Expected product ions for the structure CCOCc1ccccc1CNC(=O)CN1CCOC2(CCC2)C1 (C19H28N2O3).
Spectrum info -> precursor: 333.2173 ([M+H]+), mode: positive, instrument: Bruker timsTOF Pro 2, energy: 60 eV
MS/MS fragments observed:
strong (>30%): 105.0704 140.1077 112.0762
medium (5-30%): 77.0388 110.0969 79.0545 118.0653 103.0544 132.0814 93.0703 120.0811 91.0545 138.0920 67.0546 82.0653 94.0658 96.0809 84.0812 117.0577
weak (<5%): 80.0493
